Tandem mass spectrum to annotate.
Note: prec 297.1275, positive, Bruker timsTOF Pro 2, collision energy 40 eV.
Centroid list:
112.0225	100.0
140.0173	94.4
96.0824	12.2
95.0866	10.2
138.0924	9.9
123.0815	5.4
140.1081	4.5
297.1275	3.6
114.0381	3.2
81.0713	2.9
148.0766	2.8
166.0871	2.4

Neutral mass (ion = [M+H]+): 297.1275 - 1.0073 = 296.1202 Da.
Formula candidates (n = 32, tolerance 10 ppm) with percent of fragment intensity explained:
C11H21FN2O4S -1.3 ppm, 54%
C14H20N2O3S +2.6 ppm, 94%
C9H21ClN6OS +5.5 ppm, 55%
C8H21N6O2PS +6.1 ppm, 94%
C9H18F2N6OS -9.7 ppm, 92%
Tie-break: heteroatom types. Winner C14H20N2O3S (+2.6 ppm, RDBE 6); runner-up C8H21N6O2PS needs more element kinds.
Can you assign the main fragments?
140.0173 C6H6NOS+, loss of C8H15NO2
138.0924 C8H12NO+, loss of C6H9NO2S
112.0225 C5H6NS+, loss of C9H15NO3
96.0824 C6H10N+, loss of C8H11NO3S
95.0866 C7H11+, loss of C7H10N2O3S
Fragment-to-structure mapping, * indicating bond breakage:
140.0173 *C(=O)c1cnc(CC)s1
112.0225 *c1cnc(CC)s1
96.0824 *CC1CCCN(*)C1
Spectrum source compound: CCc1ncc(C(=O)N2CCCC(CCC(=O)O)C2)s1, C14H20N2O3S.
